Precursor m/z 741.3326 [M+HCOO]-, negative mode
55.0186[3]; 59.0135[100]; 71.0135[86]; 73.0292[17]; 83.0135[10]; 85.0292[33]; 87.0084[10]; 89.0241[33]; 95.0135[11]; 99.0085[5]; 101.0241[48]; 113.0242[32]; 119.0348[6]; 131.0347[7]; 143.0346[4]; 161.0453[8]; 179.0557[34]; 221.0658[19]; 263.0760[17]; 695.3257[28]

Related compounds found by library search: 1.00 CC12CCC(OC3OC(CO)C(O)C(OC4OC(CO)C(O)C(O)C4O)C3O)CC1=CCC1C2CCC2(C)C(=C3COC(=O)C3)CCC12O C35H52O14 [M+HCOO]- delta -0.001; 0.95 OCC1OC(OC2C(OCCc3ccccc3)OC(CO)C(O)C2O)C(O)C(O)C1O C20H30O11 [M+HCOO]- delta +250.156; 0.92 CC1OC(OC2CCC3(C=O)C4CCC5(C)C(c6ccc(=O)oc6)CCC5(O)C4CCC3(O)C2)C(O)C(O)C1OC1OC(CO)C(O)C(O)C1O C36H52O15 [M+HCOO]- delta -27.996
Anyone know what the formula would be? C35H52O14
Annotated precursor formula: C36H53O16-
Fragment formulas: 179.0557 C6H11O6-, 101.0241 C4H5O3-, 85.0292 C4H5O2-, 71.0135 C3H3O2-, 59.0135 C2H3O2-
Diagnostic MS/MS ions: 113.0242 = hexuronic-acid or hexose ring fragment, 59.0135 = acetate or sugar cross-ring ion
Classify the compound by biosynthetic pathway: Terpenoids > Steroids > Cardenolides
What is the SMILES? CC12CCC(OC3OC(CO)C(O)C(O)C3OC3OC(CO)C(O)C(O)C3O)CC1=CCC1C2CCC2(C)C(C3=CC(=O)OC3)CCC12O
Compound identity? Xysmalorin
Instrument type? Orbitrap ID-X
Collision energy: merged NCE 15/20/60
